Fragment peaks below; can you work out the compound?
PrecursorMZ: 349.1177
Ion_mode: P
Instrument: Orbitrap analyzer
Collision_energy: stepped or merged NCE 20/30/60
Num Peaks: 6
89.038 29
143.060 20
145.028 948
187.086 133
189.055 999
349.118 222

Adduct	[M+H]+
Formula	C20H16N2O4
Smiles	Cc1nc2ccccc2c(=O)n1CCOC(=O)c1cc2ccccc2o1
